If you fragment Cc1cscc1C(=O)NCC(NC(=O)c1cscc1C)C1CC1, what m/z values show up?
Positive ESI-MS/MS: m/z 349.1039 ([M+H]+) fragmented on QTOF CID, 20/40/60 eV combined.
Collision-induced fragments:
strong (>30%): 125.0062
medium (5-30%): 97.0110 207.0958 208.0796 349.1043
weak (<5%): 127.0028
Collision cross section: 185.6
